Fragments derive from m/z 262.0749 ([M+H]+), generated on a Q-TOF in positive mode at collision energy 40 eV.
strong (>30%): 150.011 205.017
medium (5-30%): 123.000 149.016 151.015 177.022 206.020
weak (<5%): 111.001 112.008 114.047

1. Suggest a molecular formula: C13H12ClN3O
2. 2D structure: O=C(NC1CC1)c1cc(-c2ccc(Cl)cc2)n[nH]1
